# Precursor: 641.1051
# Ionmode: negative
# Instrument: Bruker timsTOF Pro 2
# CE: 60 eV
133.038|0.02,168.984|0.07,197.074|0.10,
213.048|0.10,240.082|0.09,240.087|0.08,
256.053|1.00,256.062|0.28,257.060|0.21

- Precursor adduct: [2M-H]-
- Formula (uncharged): C16H13ClFNO3
- Putative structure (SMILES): O=C(O)Cc1cccc(NC(=O)Cc2c(F)cccc2Cl)c1
